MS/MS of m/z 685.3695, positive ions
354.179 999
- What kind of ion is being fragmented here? [2M+Na]+
- Neutral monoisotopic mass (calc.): 331.1896
- Give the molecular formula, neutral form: C18H25N3O3
- Which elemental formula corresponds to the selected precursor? C36H50N6NaO6+
- Instrument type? Bruker timsTOF Pro 2
- Which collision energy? 20/40/60 eV combined
- Collision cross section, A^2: 254.1
